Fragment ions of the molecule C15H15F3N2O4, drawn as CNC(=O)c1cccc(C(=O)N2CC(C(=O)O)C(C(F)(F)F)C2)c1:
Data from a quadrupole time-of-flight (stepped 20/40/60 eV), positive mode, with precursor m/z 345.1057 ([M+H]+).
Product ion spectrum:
faint, below 5% | 77.039
moderate, 5-30% | 75.023 / 103.018 / 134.060 / 345.106
intense, above 30% of base peak | 106.066 / 162.055
Collision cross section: 175.2
